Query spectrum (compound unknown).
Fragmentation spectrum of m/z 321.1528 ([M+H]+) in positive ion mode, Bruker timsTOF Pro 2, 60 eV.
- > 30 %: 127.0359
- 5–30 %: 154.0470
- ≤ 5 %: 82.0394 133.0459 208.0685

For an [M+H]+ ion, the uncharged species has mass 321.1528 - 1.0073 = 320.1455 Da.
My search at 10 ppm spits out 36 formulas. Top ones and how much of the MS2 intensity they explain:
C11H16N10O2 -0.8 ppm, 100%
C16H18F2N4O +2.0 ppm, 100%
C10H20N6O6 +3.4 ppm, 100%
C9H21N8O3P -5.9 ppm, 100%
C9H15F3N10 +6.9 ppm, 100%
Explained-intensity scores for C16H18F2N4O and C11H16N10O2 are indistinguishable; the molecular formula is C16H18F2N4O (+2.0 ppm, RDBE 9).
How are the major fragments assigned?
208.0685 C10H8F2N3+, loss of C6H11NO
127.0359 C7H5F2+, loss of C9H14N4O
Portions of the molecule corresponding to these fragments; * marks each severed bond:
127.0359 *Cc1c(F)cccc1F
Conclusion: 1-{3-[(2,6-difluorophenyl)methyl]-5H,6H,7H,8H-[1,2,4]triazolo[4,3-a]pyrazin-7-yl}-2-methylpropan-1-one, C16H18F2N4O, C1CN(C(=O)C(C)C)Cc2nnc(Cc3c(F)cccc3F)n21.
